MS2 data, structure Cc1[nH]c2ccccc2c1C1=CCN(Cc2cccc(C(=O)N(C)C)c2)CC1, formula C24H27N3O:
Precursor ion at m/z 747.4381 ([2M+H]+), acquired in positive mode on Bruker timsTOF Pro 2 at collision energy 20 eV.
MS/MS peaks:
374.221 1.00 C24H28N3O+
372.203 0.02
191.118 0.18 C11H15N2O+
191.026 0.03
184.111 0.06 C13H14N+
CCS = 274.6
